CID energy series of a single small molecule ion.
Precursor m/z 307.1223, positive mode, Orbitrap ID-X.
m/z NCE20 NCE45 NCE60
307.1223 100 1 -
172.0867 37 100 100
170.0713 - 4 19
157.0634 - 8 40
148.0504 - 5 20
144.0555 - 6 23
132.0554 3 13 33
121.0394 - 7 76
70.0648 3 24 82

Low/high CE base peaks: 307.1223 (C14H19N4O2S+) / 172.0867 (C10H10N3+).
adduct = [M+H]+
fragments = 172.0867 C10H10N3+; 170.0713 C10H8N3+; 157.0634 C9H7N3+; 144.0555 C8H6N3+; 132.0554 C7H6N3+; 70.0648 C4H8N+
formula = C14H18N4O2S
smiles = CN(C1CCN(c2ccc(C#N)cn2)C1)S(=O)(=O)C1CC1
name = N-[1-(5-cyanopyridin-2-yl)pyrrolidin-3-yl]-N-methylcyclopropanesulfonamide
